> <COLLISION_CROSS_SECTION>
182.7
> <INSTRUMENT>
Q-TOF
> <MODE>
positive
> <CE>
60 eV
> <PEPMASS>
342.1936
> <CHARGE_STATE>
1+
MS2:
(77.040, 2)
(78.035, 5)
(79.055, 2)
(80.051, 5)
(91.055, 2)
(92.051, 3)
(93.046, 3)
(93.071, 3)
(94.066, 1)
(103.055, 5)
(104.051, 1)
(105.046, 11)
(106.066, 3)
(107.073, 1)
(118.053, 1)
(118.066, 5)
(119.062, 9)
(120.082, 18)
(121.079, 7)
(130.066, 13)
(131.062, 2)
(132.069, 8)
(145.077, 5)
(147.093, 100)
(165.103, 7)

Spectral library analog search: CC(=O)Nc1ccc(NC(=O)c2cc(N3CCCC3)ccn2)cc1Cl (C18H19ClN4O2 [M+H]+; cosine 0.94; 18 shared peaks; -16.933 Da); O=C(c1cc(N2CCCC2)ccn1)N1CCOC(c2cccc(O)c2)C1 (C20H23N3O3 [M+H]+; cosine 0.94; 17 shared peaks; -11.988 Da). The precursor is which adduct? [M+H]+. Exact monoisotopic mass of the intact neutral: 341.1852. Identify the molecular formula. C18H23N5O2. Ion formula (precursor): C18H24N5O2+. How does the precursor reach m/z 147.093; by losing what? C9H13N3O2. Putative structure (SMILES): C1CCN(c2ccnc(C(=O)N3CCCC(c4nc(C)no4)C3)c2)C1.
